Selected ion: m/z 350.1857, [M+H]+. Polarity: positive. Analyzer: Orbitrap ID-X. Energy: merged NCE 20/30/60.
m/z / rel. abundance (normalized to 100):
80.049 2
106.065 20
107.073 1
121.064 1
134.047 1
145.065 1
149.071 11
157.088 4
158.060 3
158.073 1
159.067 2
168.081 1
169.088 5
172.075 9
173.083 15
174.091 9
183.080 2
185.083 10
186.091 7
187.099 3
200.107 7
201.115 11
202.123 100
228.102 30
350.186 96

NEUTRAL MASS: 349.1790
FORMULA: C21H23N3O2
GROUPS: amide, methoxy, benzene ring, pyridine
SMILES: CCn1cc(-c2ccc(OC)cc2)cc1C(=O)NC(C)c1cccnc1
NAME: 1-ETHYL-4-(4-METHOXYPHENYL)-N-[1-(PYRIDIN-3-YL)ETHYL]-1H-PYRROLE-2-CARBOXAMIDE
